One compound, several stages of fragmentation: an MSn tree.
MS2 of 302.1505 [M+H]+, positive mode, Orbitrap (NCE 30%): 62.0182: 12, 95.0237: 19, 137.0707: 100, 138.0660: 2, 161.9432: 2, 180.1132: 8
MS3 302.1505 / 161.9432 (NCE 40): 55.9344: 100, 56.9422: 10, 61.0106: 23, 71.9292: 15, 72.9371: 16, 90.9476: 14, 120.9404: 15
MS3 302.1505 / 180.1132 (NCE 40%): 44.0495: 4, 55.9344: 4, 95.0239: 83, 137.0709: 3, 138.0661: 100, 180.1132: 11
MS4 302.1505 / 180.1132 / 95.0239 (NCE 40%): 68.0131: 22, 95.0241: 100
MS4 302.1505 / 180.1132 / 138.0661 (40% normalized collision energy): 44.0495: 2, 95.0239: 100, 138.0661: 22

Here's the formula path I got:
C16H20N3O3+, minus C7H6O2 gives C9H14N3O+, minus C5H11N gives C4H3N2O+
C16H20N3O3+, minus C7H6O2 gives C9H14N3O+, minus C3H6 gives C6H8N3O+
1. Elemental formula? C16H19N3O3
2. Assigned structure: c12ccc(O)cc1OCCN(C(=O)c1cnn(C(C)C)c1)C2
3. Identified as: 4-[1-(propan-2-yl)-1H-pyrazole-4-carbonyl]-2,3,4,5-tetrahydro-1,4-benzoxazepin-8-ol
